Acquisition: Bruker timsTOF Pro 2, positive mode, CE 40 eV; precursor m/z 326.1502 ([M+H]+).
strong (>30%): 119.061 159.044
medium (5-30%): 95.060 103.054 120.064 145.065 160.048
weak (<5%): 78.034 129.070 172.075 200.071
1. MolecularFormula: C18H19N3O3
2. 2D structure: COC1CC(c2ncc[nH]2)N(C(=O)c2cc3cccc(C)c3o2)C1
